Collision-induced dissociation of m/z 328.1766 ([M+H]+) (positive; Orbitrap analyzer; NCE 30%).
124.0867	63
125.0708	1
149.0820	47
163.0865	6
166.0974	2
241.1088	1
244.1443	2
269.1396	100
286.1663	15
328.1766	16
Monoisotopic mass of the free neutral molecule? 327.1695
Molecular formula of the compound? C17H21N5O2
Exercise: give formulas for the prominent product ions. 269.1396 C15H17N4O+; 149.0820 C7H9N4+; 124.0867 C6H10N3+
Fragment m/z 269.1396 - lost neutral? C2H5NO
Suggested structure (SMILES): CCOc1ccc(NC(=NC(C)=O)Nc2nc(C)cc(C)n2)cc1
